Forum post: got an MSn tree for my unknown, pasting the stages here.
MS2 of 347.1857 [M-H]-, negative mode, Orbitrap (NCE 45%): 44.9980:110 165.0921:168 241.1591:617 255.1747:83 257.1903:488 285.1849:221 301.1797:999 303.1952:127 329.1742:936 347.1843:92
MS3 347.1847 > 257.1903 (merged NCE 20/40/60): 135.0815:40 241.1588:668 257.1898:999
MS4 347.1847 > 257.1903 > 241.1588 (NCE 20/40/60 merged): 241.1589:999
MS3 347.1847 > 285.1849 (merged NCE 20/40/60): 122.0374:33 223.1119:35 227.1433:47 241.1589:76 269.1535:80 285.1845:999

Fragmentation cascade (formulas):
C20H27O5- -(C2H2O4)-> C18H25O- -(CH4)-> C17H21O-
C20H27O5- -(CH2O3)-> C19H25O2-
{"formula": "C20H28O5", "class": "Prenol lipids / Terpene lactones", "smiles": "C=C1CC2(C(=O)O)CC1CCC2C1(C)CCCC2(C)C(=O)OC(O)C21"}
